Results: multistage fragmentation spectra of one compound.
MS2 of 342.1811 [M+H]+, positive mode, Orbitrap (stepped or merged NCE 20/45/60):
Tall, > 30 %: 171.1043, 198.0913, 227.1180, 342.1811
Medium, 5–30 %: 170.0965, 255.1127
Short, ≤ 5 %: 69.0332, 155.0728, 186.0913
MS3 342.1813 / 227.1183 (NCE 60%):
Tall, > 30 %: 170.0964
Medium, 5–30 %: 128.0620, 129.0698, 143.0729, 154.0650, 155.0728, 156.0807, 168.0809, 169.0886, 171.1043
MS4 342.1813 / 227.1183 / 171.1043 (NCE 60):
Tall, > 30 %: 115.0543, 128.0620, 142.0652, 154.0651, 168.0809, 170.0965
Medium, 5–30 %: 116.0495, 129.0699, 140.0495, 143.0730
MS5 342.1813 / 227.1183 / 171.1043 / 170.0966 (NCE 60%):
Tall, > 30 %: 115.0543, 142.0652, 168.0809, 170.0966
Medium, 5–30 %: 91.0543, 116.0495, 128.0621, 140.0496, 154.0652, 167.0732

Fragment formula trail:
C19H24N3O3+, minus C5H9NO2 gives C14H15N2O+, minus C2H2NO gives C12H13N+, minus H gives C12H12N+
What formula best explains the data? C19H23N3O3
Suggested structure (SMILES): CCc1nc2ccccc2c(C(=O)NCC(=O)N2CCOCC2)c1C
